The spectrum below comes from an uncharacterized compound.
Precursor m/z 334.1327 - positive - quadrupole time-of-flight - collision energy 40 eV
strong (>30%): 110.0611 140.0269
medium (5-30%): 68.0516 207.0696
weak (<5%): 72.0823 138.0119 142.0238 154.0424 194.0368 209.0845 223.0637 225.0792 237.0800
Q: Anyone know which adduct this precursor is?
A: [M+H]+
Q: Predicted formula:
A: C17H20ClN3O2
Q: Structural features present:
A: lactam; tertiary amine; benzene ring; aryl chloride
Q: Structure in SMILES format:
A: Cc1noc(C)c1CN(C)C1CCN(c2ccccc2Cl)C1=O
